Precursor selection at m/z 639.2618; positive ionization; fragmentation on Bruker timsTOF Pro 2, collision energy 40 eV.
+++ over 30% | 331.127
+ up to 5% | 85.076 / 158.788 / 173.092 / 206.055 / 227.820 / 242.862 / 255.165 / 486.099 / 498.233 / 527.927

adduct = [2M+Na]+
formula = C15H20N2O5
fragments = 331.127 C15H20N2NaO5+
groups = lactone; amide
smiles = CC1(C)COC(=O)C1NC(=O)c1coc(C2CCOCC2)n1
name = N-(4,4-dimethyl-2-oxooxolan-3-yl)-2-(oxan-4-yl)-1,3-oxazole-4-carboxamide
